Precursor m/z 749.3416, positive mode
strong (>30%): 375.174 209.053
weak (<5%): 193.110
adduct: [2M+H]+
formula: C18H20F2N6O
instrument: Bruker timsTOF Pro 2
collision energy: 60 eV
ccs: 254.3
